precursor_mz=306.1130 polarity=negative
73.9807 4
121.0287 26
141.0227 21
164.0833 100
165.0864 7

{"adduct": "[M-H]-", "formula": "C14H18ClN5O", "rdbe": "8", "groups": "amide; pyrazole; aryl chloride", "smiles": "CCCCc1cc(NC(=O)c2[nH]nc(C3CC3)c2Cl)[nH]n1", "instrument": "Bruker timsTOF Pro 2", "collision_energy": "40 eV", "ccs": "180.4"}
